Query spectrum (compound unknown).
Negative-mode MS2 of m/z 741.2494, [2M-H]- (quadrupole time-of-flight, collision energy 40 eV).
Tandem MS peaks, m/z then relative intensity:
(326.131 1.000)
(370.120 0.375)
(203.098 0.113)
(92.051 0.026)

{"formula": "C19H18FN3O4", "smiles": "CC(C)c1c(C(=O)NCc2ccc(C(=O)O)o2)cnn1-c1ccc(F)cc1"}
